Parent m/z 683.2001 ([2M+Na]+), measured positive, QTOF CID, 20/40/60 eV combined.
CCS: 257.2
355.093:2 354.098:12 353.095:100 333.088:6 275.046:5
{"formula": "C14H19FN2O4S", "rdbe": "6", "groups": "amide; methoxy; sulfonamide; benzene ring", "smiles": "COc1ccc(S(=O)(=O)N2CC(NC(=O)C(C)(C)F)C2)cc1", "name": "2-fluoro-N-[1-(4-methoxybenzenesulfonyl)azetidin-3-yl]-2-methylpropanamide"}
